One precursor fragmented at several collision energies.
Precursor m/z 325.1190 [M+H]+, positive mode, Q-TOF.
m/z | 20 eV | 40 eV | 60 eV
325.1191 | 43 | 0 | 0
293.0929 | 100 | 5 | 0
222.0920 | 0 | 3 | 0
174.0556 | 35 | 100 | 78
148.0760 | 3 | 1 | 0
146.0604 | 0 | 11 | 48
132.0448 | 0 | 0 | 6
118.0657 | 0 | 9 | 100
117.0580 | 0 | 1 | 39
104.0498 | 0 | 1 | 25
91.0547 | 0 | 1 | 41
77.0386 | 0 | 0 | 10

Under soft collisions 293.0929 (C17H13N2O3+) leads; under hard collisions 118.0657 (C8H8N+) leads.
Fragments	293.0929 C17H13N2O3+, 174.0556 C10H8NO2+, 146.0604 C9H8NO+, 118.0657 C8H8N+, 117.0580 C8H7N+, 104.0498 C7H6N+, 91.0547 C7H7+
Formula	C18H16N2O4
Smiles	COC(=O)c1cccc(NC(=O)c2ccc3c(c2)CCC(=O)N3)c1
